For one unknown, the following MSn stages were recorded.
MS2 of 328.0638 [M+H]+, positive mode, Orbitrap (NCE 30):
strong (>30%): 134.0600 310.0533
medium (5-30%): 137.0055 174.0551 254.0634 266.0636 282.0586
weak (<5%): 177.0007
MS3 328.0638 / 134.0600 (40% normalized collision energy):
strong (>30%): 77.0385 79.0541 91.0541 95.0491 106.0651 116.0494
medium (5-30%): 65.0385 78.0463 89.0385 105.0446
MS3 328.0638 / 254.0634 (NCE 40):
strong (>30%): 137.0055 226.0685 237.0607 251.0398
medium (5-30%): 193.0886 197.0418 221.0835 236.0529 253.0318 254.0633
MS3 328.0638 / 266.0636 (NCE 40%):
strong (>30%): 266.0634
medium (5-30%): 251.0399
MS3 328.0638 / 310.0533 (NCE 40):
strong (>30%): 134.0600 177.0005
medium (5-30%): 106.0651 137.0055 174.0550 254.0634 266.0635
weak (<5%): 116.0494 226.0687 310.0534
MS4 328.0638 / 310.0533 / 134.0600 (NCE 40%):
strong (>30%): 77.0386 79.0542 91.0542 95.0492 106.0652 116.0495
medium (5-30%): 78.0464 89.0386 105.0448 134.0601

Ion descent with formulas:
C17H14NO4S+, minus C9H6O3S gives C8H8NO+
C17H14NO4S+, minus C2H2O3 gives C15H12NOS+
C17H14NO4S+, minus CH2O3 gives C16H12NOS+
C17H14NO4S+, minus H2O gives C17H12NO3S+, minus C9H4O2S gives C8H8NO+
Predicted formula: C17H13NO4S
Inferred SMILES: Cn1c(=O)c(Sc2ccccc2C(=O)O)c(O)c2ccccc21
What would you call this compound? 2-[(1,2-Dihydro-4-hydroxy-1-methyl-2-oxo-3-quinolinyl)thio]benzoic acid
